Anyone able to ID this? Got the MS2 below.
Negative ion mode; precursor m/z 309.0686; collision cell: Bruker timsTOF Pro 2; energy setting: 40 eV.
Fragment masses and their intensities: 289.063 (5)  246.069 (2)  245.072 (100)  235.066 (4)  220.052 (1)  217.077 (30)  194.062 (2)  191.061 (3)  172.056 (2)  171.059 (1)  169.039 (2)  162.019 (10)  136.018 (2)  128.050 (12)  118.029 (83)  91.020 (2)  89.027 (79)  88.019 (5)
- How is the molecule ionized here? [M-H]-
- What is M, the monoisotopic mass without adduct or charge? 310.0754
- Annotated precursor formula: C17H10FN2O3-
- Product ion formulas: 289.063 C17H9N2O3-, 245.072 C16H9N2O-, 217.077 C15H9N2-, 162.019 C8H4NO3-, 128.050 C9H6N-, 118.029 C7H4NO-, 89.027 C6H3N-, 88.019 C6H2N-
- Which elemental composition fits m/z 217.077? C15H9N2-
- Name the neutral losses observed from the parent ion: FH (hydrogen fluoride) to 289.063
- Assigned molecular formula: C17H11FN2O3
- Number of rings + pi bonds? 13
- Functional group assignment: carboxylic acid, amide, benzene ring, pyridine, aryl fluoride
- Predicted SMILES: O=C(O)c1ccc(F)c(NC(=O)c2ccc3ncccc3c2)c1
- Name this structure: 4-fluoro-3-(quinoline-6-amido)benzoic acid
